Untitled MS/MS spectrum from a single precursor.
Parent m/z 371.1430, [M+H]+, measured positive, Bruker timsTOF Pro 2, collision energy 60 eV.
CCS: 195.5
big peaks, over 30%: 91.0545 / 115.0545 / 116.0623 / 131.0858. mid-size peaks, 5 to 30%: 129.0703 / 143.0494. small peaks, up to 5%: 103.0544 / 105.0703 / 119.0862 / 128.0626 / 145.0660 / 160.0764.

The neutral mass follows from [M+H]+ as 371.1430 - 1.0073 = 370.1357 Da.
10 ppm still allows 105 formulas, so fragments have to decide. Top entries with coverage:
C13H22N8OS2 -0.2 ppm, 100%
C20H22N2O3S +1.6 ppm, 100%
C12H18N8O6 +2.1 ppm, 100%
Fragment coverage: C20H22N2O3S equals C12H18N8O6. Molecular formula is C20H22N2O3S (+1.6 ppm, RDBE 11).
Candidate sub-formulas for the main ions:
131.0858 C10H11+, loss of C10H12N2O3S
129.0703 C10H9+, loss of C10H14N2O3S
116.0623 C9H8+, loss of C11H15N2O3S
115.0545 C9H7+, loss of C11H16N2O3S
91.0545 C7H7+, loss of C13H16N2O3S; benzyl/tropylium
Substructure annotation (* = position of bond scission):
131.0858 *C1CCc2c(C)cccc21
129.0703 *C1CCc2c(C)cccc21
91.0545 *c1cccc(C)c1*
We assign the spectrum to N-(4-methyl-2,3-dihydro-1H-inden-1-yl)-7-sulfamoyl-2,3-dihydro-1H-indene-5-carboxamide, formula C20H22N2O3S, SMILES Cc1cccc2c1CCC2NC(=O)c1cc2c(c(S(N)(=O)=O)c1)CCC2.
